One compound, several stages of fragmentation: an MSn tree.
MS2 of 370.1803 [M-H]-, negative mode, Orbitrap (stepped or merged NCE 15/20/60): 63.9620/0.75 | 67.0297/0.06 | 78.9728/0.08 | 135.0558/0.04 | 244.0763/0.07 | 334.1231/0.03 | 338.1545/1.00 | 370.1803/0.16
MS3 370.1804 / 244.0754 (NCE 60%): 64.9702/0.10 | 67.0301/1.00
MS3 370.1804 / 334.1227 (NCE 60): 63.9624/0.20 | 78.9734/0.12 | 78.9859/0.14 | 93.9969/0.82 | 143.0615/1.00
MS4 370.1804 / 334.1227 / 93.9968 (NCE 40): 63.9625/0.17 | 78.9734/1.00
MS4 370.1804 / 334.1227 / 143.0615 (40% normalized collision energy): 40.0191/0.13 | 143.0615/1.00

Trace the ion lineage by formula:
C17H28N3O4S-, minus C8H14O gives C9H14N3O3S-
C17H28N3O4S-, minus CH8O gives C16H20N3O3S-, minus C15H16N2O gives CH4NO2S-
C17H28N3O4S-, minus CH8O gives C16H20N3O3S-, minus C7H13NO3S gives C9H7N2-
Which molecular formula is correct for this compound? C17H29N3O4S. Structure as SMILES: COC1(CS(=O)(=O)NC2CC(Cn3cccn3)CC2O)CCCCC1.
